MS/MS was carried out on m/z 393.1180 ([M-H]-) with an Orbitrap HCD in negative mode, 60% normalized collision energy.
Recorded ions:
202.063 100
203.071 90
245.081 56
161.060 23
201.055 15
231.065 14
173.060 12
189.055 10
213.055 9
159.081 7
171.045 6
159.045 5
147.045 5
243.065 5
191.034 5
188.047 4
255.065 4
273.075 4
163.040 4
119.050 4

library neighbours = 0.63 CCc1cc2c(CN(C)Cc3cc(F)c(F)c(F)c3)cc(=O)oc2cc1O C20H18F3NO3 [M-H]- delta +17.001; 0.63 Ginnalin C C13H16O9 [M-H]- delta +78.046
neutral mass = 394.1264
formula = C19H22O9
fragments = 245.081 C14H13O4-; 203.071 C12H11O3-; 202.063 C12H10O3-
np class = Polyketides / Chromanes
groups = ketone, phenol, alcohol, benzene ring
name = Aloeresin B
smiles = CC(=O)Cc1cc(=O)c2c(C)cc(O)c(C3OC(CO)C(O)C(O)C3O)c2o1
main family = Asphodelaceae
